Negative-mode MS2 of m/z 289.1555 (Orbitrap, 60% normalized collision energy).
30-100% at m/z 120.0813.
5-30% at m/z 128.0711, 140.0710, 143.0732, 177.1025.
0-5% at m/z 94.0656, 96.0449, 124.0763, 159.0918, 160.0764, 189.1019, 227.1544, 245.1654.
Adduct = [M-H]-
Neutral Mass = 290.1630
Precursor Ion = C16H21N2O3-
Fragments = 245.1654 C15H21N2O-, 177.1025 C10H13N2O-, 159.0918 C10H11N2-, 143.0732 C10H9N-, 140.0710 C7H10NO2-, 128.0711 C6H10NO2-, 124.0763 C7H10NO-, 120.0813 C8H10N-
Neutral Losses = CO2 (carbon dioxide) to 245.1654
Formula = C16H22N2O3
Rdbe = 7
Groups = carboxylic acid; amide; tertiary amine; benzene ring; piperidine
Smiles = Cc1ccc(NC(=O)CN2CCC(C(=O)O)CC2)c(C)c1
Name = 1-{[(2,4-dimethylphenyl)carbamoyl]methyl}piperidine-4-carboxylic acid
